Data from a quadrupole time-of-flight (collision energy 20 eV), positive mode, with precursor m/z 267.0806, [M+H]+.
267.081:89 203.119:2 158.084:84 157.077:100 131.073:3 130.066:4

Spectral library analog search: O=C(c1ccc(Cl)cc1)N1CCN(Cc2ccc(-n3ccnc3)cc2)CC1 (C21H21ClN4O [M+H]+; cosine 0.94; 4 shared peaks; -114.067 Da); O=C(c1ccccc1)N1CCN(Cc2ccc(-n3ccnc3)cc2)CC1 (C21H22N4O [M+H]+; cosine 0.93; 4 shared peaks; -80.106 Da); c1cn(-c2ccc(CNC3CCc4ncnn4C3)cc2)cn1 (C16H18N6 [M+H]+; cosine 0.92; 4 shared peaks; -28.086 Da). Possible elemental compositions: C10H8F2N6O (+2.1 ppm), C12H14N2O3S (+3.0 ppm), C17H11FO2 (-3.7 ppm), C7H15ClN6OS (+6.3 ppm), C9H18N2O3S2 (-9.6 ppm); 33 CHNOPSFCl formulas within 10 ppm. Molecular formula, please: C12H14N2O3S. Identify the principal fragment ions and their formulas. 158.084 C10H10N2+, 157.077 C10H9N2+. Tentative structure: O=S(=O)(CCO)Cc1cnn(-c2ccccc2)c1.
